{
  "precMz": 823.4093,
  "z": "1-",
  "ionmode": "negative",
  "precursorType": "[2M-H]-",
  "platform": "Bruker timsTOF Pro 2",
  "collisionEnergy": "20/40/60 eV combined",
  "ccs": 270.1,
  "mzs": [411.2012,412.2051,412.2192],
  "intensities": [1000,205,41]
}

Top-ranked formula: C20H27F3N4O2
Precursor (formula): C40H53F6N8O4-
Key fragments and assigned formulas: 411.2012 C20H26F3N4O2-
How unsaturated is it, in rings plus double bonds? 8
SMILES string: C1C(C(=O)Nc2cccc(CN3CCN(C(C)=O)CC3)n2)CCCC1C(F)(F)F
